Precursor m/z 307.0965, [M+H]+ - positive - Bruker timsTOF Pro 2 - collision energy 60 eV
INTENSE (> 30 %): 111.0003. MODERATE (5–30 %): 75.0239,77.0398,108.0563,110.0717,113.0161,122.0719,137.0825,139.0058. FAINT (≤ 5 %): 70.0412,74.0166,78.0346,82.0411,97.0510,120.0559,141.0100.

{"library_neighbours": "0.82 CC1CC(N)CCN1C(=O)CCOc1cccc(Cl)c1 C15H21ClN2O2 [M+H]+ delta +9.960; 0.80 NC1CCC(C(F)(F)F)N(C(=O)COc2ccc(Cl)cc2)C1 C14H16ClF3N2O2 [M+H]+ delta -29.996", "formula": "C14H15ClN4O2", "fragments": "137.0825 C6H9N4+; 122.0719 C6H8N3+; 113.0161 C6H6Cl+; 111.0003 C6H4Cl+; 110.0717 C5H8N3+; 108.0563 C5H6N3+; 77.0398 C6H5+; 75.0239 C6H3+", "smiles": "O=C(COc1ccc(Cl)cc1)NCc1nncn1C1CC1"}
